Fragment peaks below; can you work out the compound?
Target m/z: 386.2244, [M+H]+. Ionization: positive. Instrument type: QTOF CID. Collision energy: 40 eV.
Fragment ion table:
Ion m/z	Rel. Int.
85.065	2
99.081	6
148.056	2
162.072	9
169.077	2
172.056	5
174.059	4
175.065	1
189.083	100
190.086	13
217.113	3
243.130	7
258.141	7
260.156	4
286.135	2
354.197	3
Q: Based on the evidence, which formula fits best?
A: C22H28FN3O2
Q: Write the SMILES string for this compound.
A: COCC1(CC(=O)N2Cc3cnn(-c4ccc(F)cc4)c3CC(C)(C)C2)CC1
